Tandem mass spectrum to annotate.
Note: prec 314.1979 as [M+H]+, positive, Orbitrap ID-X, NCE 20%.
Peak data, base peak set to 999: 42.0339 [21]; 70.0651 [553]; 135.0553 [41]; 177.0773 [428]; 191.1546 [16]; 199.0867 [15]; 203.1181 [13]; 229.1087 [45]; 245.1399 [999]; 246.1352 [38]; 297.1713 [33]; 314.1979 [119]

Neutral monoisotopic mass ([M+H]+): 314.1979 - 1.0073 = 313.1906 Da
Entry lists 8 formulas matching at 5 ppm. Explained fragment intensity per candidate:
C9H25ClFN9 +0.2 ppm, 79%
C17H23N5O +1.2 ppm, 100%
C14H24FN5O2 -2.5 ppm, 29%
C17H31NS2 +2.7 ppm, 77%
C9H27N7O3S +3.2 ppm, 73%
best_formula=C17H23N5O ppm_error=+1.2 rdbe=9
With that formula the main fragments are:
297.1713 C17H21N4O+, loss of ammonia (H3N)
246.1352 C12H16N5O+, loss of C5H8
245.1399 C13H17N4O+, loss of C4H7N
229.1087 C12H13N4O+, loss of C5H11N
177.0773 C8H9N4O+, loss of C9H15N
70.0651 C4H8N+, loss of C13H16N4O
Substructure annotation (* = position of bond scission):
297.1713 *C1(c2noc(-c3ccnc(N(C)C4CCCC4)c3)n2)CCC1
246.1352 *N(C)c1cc(-c2nc(C3(N)CCC3)no2)ccn1
245.1399 *c1noc(-c2ccnc(N(C)C3CCCC3)c2)n1
177.0773 *c1noc(-c2ccnc(N(*)C)c2)n1
Verdict: c1(-c2ccnc(N(C)C3CCCC3)c2)nc(C2(N)CCC2)no1 (formula C17H23N5O).
